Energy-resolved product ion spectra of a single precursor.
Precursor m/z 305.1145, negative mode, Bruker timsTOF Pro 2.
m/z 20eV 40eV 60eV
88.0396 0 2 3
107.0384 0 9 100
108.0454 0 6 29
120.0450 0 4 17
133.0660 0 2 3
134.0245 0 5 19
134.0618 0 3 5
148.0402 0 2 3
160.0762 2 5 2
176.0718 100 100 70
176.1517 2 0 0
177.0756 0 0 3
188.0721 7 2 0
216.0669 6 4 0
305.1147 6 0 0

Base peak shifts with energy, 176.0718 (C10H10NO2-) first, then 107.0384 (C6H5NO-) at the top of the ramp.
Adduct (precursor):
[M-H]-
MolecularFormula:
C15H18N2O5
Write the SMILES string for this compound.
CN(CC(=O)O)C(=O)COc1ccc(N2CCCC2=O)cc1
